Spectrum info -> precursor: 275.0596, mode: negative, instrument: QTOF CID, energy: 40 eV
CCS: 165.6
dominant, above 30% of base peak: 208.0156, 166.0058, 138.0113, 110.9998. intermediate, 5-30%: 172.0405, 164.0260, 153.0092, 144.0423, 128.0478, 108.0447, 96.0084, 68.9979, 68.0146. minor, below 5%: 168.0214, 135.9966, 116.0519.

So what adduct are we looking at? [M-H]-
Neutral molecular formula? C14H13ClN2O2
What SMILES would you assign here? c1(C(=O)NCc2ccc(Cl)cc2)conc1C1CC1
Identify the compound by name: N-[(4-chlorophenyl)methyl]-3-cyclopropyl-1,2-oxazole-4-carboxamide
